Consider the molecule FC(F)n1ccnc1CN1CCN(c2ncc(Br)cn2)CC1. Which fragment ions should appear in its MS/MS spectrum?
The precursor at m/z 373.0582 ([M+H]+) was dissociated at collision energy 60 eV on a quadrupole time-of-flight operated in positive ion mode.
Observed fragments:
dominant [over 30%] at m/z 156.940 [C4H2BrN2+], 199.982 [C6H7BrN3+], 225.998 [C8H9BrN3+].
intermediate [5 to 30%] at m/z 78.035 [C5H4N+], 82.066 [C5H8N+], 119.060 [C7H7N2+], 157.960, 172.972, 173.967 [C4H5BrN3+], 183.951 [C5H3BrN3+], 185.967 [C5H5BrN3+], 197.967 [C6H5BrN3+], 210.974, 211.982 [C7H7BrN3+], 223.983 [C8H7BrN3+], 224.978 [C7H6BrN4+], 240.001 [C8H9BrN4+].
minor [up to 5%] at m/z 196.972 [C7H6BrN2+], 255.025 [C9H12BrN4+].
